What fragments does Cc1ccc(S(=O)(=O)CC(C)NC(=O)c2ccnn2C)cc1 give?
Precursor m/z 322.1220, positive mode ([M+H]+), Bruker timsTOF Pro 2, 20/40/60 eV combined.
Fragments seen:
+++ above 30% of base peak: [109.040 / 322.122]
++ 5-30%: [83.061 / 91.054 / 95.061 / 96.067 / 155.017 / 166.098]
+ below 5%: [197.064]
CCS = 178.3
